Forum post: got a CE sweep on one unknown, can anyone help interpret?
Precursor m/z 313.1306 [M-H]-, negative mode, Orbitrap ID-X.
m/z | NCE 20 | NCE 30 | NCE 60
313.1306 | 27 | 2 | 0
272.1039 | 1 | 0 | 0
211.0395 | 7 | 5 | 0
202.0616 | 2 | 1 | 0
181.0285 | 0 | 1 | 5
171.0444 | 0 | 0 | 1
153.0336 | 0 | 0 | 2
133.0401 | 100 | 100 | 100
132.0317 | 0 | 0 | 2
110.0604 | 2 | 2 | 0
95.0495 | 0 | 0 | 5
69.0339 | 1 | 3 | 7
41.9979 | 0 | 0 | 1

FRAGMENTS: 133.0401 C7H5N2O-
FORMULA: C16H18N4O3
SMILES: Cc1noc(C)c1CC(=O)NCCn1cc(-c2ccoc2)cn1
